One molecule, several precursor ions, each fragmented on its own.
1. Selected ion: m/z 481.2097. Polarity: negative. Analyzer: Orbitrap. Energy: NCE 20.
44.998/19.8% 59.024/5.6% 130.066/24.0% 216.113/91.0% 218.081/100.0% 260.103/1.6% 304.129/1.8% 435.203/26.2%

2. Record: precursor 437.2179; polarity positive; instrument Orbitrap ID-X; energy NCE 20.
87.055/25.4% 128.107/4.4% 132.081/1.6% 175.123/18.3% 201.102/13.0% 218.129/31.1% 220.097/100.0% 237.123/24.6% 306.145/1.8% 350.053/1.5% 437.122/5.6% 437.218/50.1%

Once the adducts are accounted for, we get 436.2115 from 481.2097 as [M+HCOO]-, 436.2106 from 437.2179 as [M+H]+.
{"formula": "C24H28N4O4", "fragments": "from the [M+H]+ precursor, 237.123 C12H17N2O3+; 220.097 C12H14NO3+; 218.129 C12H16N3O+; 175.123 C11H15N2+; 87.055 C3H7N2O+", "smiles": "COc1ccc(N2CC(NC(=O)NCCn3c(C)cc4ccccc43)CC2=O)cc1OC"}
